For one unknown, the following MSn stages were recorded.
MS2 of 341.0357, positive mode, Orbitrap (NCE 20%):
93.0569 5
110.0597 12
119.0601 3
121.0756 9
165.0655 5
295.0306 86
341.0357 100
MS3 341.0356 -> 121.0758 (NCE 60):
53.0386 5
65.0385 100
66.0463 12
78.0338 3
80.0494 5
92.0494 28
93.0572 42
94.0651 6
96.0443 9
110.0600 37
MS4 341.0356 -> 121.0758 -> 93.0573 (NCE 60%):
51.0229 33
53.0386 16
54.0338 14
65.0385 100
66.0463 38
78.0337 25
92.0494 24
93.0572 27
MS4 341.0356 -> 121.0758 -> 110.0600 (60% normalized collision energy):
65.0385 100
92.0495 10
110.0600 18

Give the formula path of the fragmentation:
C14H14ClN2O4S+ -(C7H5ClO4S)-> C7H9N2+ -(CH2N)-> C6H7N+
ADDUCT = [M+H]+
FORMULA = C14H13ClN2O4S
SMILES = O=C(O)CN(Cc1ccccn1)S(=O)(=O)c1cccc(Cl)c1
